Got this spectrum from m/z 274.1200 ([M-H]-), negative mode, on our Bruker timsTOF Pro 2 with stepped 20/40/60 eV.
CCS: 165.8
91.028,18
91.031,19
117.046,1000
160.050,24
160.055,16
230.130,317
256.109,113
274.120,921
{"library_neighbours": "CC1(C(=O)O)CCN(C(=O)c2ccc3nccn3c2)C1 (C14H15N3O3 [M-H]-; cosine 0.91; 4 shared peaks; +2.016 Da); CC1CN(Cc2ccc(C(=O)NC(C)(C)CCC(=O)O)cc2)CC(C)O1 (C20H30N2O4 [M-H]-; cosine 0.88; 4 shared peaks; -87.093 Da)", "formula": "C14H17N3O3", "fragments": "256.109 C14H14N3O2-; 230.130 C13H16N3O-; 117.046 C7H5N2-", "smiles": "CC(C)(CCC(=O)O)NC(=O)c1ccc2nccn2c1"}
